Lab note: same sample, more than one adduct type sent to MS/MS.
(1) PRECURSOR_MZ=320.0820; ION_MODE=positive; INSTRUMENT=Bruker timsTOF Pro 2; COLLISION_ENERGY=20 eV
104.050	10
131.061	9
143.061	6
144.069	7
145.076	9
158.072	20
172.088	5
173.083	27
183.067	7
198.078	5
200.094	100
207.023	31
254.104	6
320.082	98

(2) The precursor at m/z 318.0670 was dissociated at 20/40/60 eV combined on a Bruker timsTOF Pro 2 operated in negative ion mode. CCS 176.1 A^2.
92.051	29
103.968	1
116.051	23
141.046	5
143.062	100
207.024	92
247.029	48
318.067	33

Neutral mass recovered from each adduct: 319.0747 from 320.0820 as [M+H]+; 319.0743 from 318.0670 as [M-H]-.
formula	C13H13N5O3S
fragments	from the [M-H]- precursor, 207.024 C9H7N2O2S-; 143.062 C9H7N2-; 141.046 C9H5N2-
smiles	CCc1nc(NS(=O)(=O)c2cnn(-c3ccccc3)c2)no1
